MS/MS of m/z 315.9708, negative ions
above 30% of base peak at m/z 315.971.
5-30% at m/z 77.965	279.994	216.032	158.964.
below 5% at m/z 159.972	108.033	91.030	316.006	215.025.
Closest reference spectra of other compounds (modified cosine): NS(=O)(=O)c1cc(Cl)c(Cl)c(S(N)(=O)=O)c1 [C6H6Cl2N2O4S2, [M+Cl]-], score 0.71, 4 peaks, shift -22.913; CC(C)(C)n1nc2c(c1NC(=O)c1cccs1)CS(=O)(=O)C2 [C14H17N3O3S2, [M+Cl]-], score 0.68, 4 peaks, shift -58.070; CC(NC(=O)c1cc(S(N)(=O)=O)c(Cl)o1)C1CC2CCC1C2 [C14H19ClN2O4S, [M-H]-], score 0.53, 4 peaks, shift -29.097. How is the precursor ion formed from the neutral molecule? [M-H]-. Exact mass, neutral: 316.9793. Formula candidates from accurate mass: C15H5F2NOS2 (0.0 ppm), C12H6F3NO2S2 (-3.6 ppm), C11H9Cl2N3O2S (-3.7 ppm), C8H3F4NO8 (-4.4 ppm); 31 CHNOPSFCl formulas within 5 ppm. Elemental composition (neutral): C11H9Cl2N3O2S. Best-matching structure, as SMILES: NS(=O)(=O)c1cccnc1Nc1cccc(Cl)c1Cl. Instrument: Orbitrap ID-X. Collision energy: merged NCE 20/45/60.
